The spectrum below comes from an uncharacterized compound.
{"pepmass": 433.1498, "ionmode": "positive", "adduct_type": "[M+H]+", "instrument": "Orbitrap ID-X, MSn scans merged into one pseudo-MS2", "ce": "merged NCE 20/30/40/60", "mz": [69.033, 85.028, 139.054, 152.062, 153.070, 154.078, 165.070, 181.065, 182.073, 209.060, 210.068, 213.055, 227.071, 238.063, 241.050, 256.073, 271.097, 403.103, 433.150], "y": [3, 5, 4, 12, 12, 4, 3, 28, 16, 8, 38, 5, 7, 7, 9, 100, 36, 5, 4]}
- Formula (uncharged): C22H24O9
- Candidate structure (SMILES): COc1c(O)ccc2c1C(=O)c1c(O)cc(C)cc1C2C1OC(CO)C(O)C(O)C1O
- Substance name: Homonataloin B
